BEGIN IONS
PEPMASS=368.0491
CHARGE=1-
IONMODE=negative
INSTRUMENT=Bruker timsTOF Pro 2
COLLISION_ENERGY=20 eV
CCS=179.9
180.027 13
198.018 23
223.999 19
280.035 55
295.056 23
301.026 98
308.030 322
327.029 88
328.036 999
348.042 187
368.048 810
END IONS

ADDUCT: [M-H]-
NEUTRAL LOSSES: FH (hydrogen fluoride) to 348.042
FORMULA: C16H11F4N3OS
GROUPS: amide; benzene ring; pyridine; trifluoromethyl; aryl fluoride
SMILES: Cc1nsc2ncc(C(=O)NC(c3ccc(F)cc3)C(F)(F)F)cc12
